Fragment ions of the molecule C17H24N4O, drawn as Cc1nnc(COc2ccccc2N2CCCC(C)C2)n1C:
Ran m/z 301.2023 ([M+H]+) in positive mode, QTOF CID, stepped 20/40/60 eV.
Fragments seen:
+++ (over 30%): [301.203 190.123]
++ (5 to 30%): [204.138 162.092 148.076 136.077 122.061 120.045 111.079 110.072]
+ (up to 5%): [175.100 134.061]
